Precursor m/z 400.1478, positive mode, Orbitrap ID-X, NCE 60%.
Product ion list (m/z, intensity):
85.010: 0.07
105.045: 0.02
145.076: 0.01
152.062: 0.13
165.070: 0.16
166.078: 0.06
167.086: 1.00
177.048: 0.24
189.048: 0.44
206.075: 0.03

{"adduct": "[M+H]+", "formula": "C24H21N3OS", "smiles": "c1ccnc(-c2nc(CCNC(=O)C(c3ccccc3)c3ccccc3)cs2)c1"}
